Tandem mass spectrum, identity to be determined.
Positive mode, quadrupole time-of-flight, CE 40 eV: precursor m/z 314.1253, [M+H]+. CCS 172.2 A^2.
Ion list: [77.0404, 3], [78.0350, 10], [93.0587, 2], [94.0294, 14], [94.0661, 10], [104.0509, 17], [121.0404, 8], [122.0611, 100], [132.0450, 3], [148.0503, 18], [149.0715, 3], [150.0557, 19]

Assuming [M+H]+, what neutral mass results? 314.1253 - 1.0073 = 313.1180 Da.
How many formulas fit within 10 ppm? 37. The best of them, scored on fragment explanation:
C15H15N5O3 +1.7 ppm, 100%
C12H16FN5O4 -1.9 ppm, 100%
C13H20N3O4P -3.6 ppm, 100%
C14H20ClN3O3 -4.1 ppm, 100%
Fragment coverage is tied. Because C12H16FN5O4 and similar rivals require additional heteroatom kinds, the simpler C15H15N5O3 is chosen (+1.7 ppm; RDBE 11).
Which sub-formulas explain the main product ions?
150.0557 C8H8NO2+, loss of C7H8N4O
148.0503 C7H6N3O+, loss of C8H10N2O2
122.0611 C7H8NO+, loss of C8H8N4O2
104.0509 C7H6N+, loss of C8H10N4O3
94.0294 C5H4NO+, loss of C10H12N4O2
With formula C15H15N5O3, the structure that explains the spectrum is c1(CNC(=O)c2ncccc2OCC)nc(-c2ccco2)n[nH]1.
